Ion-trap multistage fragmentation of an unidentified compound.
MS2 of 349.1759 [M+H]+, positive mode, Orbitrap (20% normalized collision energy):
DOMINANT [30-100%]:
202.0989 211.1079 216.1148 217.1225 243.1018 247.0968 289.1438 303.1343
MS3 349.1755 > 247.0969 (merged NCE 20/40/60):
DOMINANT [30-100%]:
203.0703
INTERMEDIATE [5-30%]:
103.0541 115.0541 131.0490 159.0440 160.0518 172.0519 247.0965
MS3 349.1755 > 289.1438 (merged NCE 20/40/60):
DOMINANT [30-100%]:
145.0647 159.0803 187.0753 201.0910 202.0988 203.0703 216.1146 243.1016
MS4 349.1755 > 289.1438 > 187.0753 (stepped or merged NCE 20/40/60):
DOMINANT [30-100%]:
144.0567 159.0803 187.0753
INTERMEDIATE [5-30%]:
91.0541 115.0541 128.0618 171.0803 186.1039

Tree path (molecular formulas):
C18H25N2O5+ -(C4H10N2O)-> C14H15O4+
C18H25N2O5+ -(CH4N2O)-> C17H21O4+
Q: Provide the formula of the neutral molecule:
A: C18H24N2O5
Q: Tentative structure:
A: CCCC1=C(C(=O)OCC)C(c2cccc(OC)c2OC)NC(=O)N1
